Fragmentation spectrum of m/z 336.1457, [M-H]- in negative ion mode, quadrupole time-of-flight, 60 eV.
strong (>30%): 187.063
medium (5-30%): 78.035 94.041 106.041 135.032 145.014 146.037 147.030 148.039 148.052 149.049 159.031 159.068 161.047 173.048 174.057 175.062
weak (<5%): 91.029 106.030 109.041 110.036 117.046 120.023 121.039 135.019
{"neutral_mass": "337.1539", "precursor_ion": "C18H18N5O2-", "fragments": "187.063 C9H7N4O-, 159.031 C7H3N4O-, 147.030 C6H3N4O-", "formula": "C18H19N5O2", "rdbe": "12", "groups": "lactam, aniline nitrogen, benzene ring, pyrimidine", "smiles": "c1(C)ccc(CN2CCC(Nc3ncnc4onc(C)c34)C2=O)cc1"}
